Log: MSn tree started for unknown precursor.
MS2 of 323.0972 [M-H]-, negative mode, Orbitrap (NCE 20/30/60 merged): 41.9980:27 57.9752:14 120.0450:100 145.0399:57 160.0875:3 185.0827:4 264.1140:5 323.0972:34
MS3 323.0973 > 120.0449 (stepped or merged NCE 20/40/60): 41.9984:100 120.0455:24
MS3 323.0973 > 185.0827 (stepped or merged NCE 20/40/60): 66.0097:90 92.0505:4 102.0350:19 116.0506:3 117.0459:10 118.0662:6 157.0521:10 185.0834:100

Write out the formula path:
C17H15N4OS- -(C10H9N3S)-> C7H6NO-
FORMULA: C17H16N4OS
SMILES: O=C(NC(=S)NC1=NN(c2ccccc2)CC1)c1ccccc1
